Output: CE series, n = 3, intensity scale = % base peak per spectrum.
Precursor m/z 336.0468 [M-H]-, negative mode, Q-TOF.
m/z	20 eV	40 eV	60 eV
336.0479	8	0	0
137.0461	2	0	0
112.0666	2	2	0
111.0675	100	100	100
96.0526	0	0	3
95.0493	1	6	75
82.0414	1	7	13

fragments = 111.0675 C4H7N4-, 82.0414 C3H4N3-
formula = C13H16BrN5O
smiles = Cc1ccc(Br)c(CNC(=O)NCc2nc(C)n[nH]2)c1
